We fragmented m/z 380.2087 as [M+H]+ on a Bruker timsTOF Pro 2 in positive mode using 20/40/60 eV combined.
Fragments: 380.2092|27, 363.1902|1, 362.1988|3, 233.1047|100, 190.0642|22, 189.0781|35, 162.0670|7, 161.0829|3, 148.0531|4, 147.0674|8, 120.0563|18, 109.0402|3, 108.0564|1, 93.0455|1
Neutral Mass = 379.2008
Precursor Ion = C21H26N5O2+
Fragments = 362.1988 C21H24N5O+; 233.1047 C11H13N4O2+; 189.0781 C9H9N4O+; 162.0670 C8H8N3O+; 161.0829 C8H9N4+; 147.0674 C7H7N4+; 120.0563 C6H6N3+; 109.0402 C5H5N2O+
Neutral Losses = H2O (water) to 362.1988
Formula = C21H25N5O2
Rdbe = 12
Groups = amide, secondary amine, benzene ring, piperazine, pyrazole
Smiles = CCc1ccc(C2CNCCN2C(=O)c2nc(-c3cnn(C)c3)oc2C)cc1
